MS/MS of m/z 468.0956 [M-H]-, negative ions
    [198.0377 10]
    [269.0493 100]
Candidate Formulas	C13H26ClFN3O10P (+0.1 ppm), C25H19N5OS2 (-0.5 ppm), C17H12F5N9O2 (-1.1 ppm), C17H24Cl2F2N5O2P (+3.4 ppm), C15H20N9O5PS (-3.6 ppm); 176 CHNOPSFCl formulas within 5 ppm
Formula	C25H19N5OS2
Fragments	269.0493 C13H9N4OS-; 198.0377 C12H8NS-
Name	inauhzin
Smiles	CCC(Sc1nnc2c(n1)[nH]c1ccccc12)C(=O)N1c2ccccc2Sc2ccccc21
Instrument	Orbitrap ID-X
Collision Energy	15% (normalized)
